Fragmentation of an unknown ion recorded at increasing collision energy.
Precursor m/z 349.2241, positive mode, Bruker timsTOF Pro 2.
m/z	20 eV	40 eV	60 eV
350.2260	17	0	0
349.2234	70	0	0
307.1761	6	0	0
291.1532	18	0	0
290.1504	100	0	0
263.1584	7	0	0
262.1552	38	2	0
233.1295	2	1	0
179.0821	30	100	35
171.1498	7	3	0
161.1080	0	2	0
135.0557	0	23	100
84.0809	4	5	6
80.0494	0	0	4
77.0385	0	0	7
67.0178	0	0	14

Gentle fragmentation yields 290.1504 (C15H20N3O3+) as the main ion, while stronger fragmentation makes 135.0557 (C7H7N2O+) the main ion.
Adduct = [M+H]+
Fragments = 290.1504 C15H20N3O3+, 262.1552 C14H20N3O2+, 179.0821 C9H11N2O2+, 135.0557 C7H7N2O+, 67.0178 C4H3O+
Formula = C18H28N4O3
Smiles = CC1Cc2c(C(=O)N3CC(=O)N(C(C)C)C(C)(C)C3)n[nH]c2C(C)O1
